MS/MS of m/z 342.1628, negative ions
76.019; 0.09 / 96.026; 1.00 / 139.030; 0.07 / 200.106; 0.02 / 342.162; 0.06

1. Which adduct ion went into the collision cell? [M-H]-
2. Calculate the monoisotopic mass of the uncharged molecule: 343.1696
3. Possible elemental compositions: C19H22FN3O2 (+1.4 ppm), C17H27FNO3P (-3.4 ppm), C19H25N3OS (-5.1 ppm), C12H27FN3O5P (+8.3 ppm), C16H23F6N (-9.9 ppm); 44 CHNOPSFCl formulas within 10 ppm
4. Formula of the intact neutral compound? C19H22FN3O2
5. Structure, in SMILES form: O=C(NC1CN(Cc2ccccc2)CCC1CO)c1cncc(F)c1
6. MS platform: Bruker timsTOF Pro 2
7. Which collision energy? 40 eV
8. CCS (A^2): 187.9
